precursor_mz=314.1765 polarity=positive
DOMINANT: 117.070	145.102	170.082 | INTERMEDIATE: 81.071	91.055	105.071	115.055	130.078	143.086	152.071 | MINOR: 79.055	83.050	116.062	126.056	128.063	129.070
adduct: [M+H-H2O]+
candidate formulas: C9H24ClF2N9 (-4.0 ppm), C19H25NO4 (+4.3 ppm), C14H23F2N5O2 (-6.6 ppm), C15H27FN3O2P (-8.2 ppm), C10H24F3N7S (+9.6 ppm); 28 CHNOPSFCl formulas within 10 ppm
formula: C19H25NO4
fragments: 170.082 C8H12NO3+; 152.071 C8H10NO2+; 145.102 C11H13+; 143.086 C11H11+; 130.078 C10H10+; 117.070 C9H9+; 91.055 C7H7+; 81.071 C6H9+
smiles: CC1(C)CN(C(=O)C2(CC(=O)O)CCOCC2)C1c1ccccc1
name: 2-[4-(3,3-dimethyl-2-phenylazetidine-1-carbonyl)oxan-4-yl]acetic acid
instrument: Bruker timsTOF Pro 2
collision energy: 40 eV
ccs: 173.1
